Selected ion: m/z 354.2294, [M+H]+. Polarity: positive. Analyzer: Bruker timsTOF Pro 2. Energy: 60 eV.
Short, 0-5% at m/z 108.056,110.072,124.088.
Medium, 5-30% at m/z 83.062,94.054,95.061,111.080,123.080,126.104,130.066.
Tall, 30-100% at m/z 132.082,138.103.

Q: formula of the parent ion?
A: C20H28N5O+
Q: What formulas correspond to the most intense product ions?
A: 138.103 C7H12N3+, 132.082 C9H10N+, 130.066 C9H8N+, 126.104 C6H12N3+, 110.072 C5H8N3+, 95.061 C5H7N2+, 94.054 C5H6N2+, 83.062 C4H7N2+
Q: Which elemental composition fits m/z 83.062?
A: C4H7N2+
Q: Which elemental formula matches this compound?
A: C20H27N5O
Q: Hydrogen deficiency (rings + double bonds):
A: 10
Q: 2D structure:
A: CN(C)c1ncc(CN2Cc3ccccc3CC2C(=O)NC2CC2)n1C
